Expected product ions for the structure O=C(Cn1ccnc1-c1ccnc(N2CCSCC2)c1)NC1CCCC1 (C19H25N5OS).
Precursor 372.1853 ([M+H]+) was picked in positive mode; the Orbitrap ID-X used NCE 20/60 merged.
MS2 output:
372.185	999
247.101	286
187.098	110
219.070	64
298.166	60
173.082	47
199.098	46
58.029	43
230.104	33
259.101	27
304.123	27
244.119	26
87.026	22
84.081	22
98.096	21
185.082	20
